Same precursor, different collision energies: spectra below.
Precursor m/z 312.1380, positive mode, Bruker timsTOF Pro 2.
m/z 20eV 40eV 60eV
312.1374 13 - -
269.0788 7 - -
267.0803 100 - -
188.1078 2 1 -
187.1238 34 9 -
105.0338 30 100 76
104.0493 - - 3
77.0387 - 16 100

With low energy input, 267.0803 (C12H15N2O3S+) is the prominent product ion; with high energy input, 77.0387 (C6H5+) is.
{"adduct": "[M+H]+", "formula": "C14H21N3O3S", "smiles": "CN(C)S(=O)(=O)NC1CCCN(C(=O)c2ccccc2)C1", "name": "[(1-benzoylpiperidin-3-yl)sulfamoyl]dimethylamine"}
